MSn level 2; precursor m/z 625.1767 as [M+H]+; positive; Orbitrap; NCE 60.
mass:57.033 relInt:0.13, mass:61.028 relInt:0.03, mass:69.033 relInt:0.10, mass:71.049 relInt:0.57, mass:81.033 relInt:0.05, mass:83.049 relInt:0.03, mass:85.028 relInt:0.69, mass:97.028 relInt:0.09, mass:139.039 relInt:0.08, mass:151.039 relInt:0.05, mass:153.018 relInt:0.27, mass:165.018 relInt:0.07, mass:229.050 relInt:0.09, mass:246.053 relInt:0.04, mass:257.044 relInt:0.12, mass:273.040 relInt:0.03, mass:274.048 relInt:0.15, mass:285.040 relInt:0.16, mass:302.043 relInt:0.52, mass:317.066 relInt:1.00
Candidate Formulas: C26H40Cl2FN4O2PS2 (+0.5 ppm), C28H32O16 (+0.6 ppm), C33H31ClF6OS (+0.9 ppm), C36H30FO7P (-3.0 ppm), C16H31Cl2F5N10O6 (-5.0 ppm); 532 CHNOPSFCl formulas within 5 ppm
Formula: C28H32O16
Diagnostic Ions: 153.018 = flavonoid A-ring RDA ion (1,3A+)
Np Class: Shikimates and Phenylpropanoids > Flavonoids > Flavonols
Smiles: c1(-c2ccc(O)c(OC)c2)oc2cc(O)cc(O)c2c(=O)c1OC1OC(COC2OC(C)C(O)C(O)C2O)C(O)C(O)C1O
Name: Narcissoside
